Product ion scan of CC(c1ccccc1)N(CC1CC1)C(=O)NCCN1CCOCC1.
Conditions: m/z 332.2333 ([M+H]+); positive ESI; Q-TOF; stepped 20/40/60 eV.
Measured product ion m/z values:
[77.039, 9] (C6H5+); [79.054, 9] (C6H7+); [87.055, 23] (C3H7N2O+); [99.056, 10] (C4H7N2O+); [103.055, 9] (C8H7+); [105.070, 95] (C8H9+); [114.092, 21] (C6H12NO+); [141.103, 31] (C7H13N2O+); [157.098, 100] (C7H13N2O2+); [176.144, 29] (C12H18N+); [228.171, 5] (C11H22N3O2+); [245.165, 17] (C15H21N2O+); [332.234, 43] (C19H30N3O2+)
